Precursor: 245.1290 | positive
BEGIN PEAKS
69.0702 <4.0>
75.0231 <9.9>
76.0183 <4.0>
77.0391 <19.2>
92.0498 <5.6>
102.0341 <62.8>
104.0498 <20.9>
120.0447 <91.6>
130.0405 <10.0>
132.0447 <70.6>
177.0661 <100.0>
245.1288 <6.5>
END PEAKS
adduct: [M+H]+
formula: C14H16N2O2
fragments: 177.0661 C9H9N2O2+; 132.0447 C8H6NO+; 120.0447 C7H6NO+; 104.0498 C7H6N+; 102.0341 C7H4N+; 92.0498 C6H6N+; 77.0391 C6H5+; 75.0231 C6H3+
smiles: C(=O)(COc1ccccc1C#N)NC1CCCC1
instrument: Bruker timsTOF Pro 2
collision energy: 20/40/60 eV combined
ccs: 156.9
